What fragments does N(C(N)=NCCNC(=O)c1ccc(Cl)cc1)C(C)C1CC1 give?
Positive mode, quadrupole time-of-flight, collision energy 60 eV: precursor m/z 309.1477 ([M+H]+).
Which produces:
# m/z,Height,ion
138.996,1000,C7H4ClO+
111.000,616,C6H4Cl+
182.038,109,C9H9ClNO+
75.024,27,C6H3+
